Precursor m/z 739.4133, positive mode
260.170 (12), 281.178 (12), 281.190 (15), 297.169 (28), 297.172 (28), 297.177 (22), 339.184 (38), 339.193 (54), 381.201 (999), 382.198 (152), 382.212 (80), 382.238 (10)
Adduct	[2M+Na]+
Formula	C18H26N6O2
Smiles	CC(=O)NC1(c2nc(C)no2)CCN(Cc2ccn(C3CCCC3)n2)C1
Instrument	Bruker timsTOF Pro 2
Collision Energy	60 eV
Ccs	270.3
